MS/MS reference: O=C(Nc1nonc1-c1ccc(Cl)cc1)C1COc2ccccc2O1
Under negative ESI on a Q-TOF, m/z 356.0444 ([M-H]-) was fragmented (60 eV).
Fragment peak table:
93.036 34
108.022 28
109.030 100
121.030 18
149.024 2
CCS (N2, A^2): 180.1
